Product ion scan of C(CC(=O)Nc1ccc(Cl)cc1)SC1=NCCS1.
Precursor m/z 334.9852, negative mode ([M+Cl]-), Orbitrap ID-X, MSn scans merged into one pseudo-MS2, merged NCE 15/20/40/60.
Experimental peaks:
(334.9843,9%); (299.0075,59%) C12H12ClN2OS2-; (223.0639,23%); (168.0220,2%) C8H7ClNO-; (151.9910,2%) C7H3ClNO-
(126.0115,100%) C6H5ClN-; (70.0661,25%); (57.9755,43%) CNS-
